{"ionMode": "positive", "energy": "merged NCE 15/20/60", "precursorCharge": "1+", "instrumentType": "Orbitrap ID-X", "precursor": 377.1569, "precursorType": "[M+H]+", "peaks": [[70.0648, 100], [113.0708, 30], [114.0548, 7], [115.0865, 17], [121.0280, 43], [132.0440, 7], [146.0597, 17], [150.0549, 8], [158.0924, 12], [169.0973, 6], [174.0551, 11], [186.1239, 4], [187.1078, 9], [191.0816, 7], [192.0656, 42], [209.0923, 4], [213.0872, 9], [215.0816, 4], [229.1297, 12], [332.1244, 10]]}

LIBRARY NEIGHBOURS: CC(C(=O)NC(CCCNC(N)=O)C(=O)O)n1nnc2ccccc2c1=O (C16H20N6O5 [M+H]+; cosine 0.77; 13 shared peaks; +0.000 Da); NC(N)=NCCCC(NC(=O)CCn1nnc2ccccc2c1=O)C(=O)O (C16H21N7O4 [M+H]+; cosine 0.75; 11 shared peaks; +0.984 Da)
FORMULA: C16H20N6O5
PRECURSOR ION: C16H21N6O5+
SMILES: NC(=O)NCCCC(NC(=O)CCn1nnc2ccccc2c1=O)C(=O)O
